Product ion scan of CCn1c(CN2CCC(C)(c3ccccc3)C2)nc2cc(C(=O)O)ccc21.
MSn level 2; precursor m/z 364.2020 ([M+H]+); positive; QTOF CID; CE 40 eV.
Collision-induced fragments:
m/z	INTENSITY	ion
91.0549	0.05	C7H7+
105.0707	0.02	C8H9+
117.0706	0.03	C9H9+
132.0815	0.10	C9H10N+
145.1020	0.10	C11H13+
174.1283	1.00	C12H16N+
203.0821	0.06	C11H11N2O2+
Ion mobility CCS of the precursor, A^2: 187.6
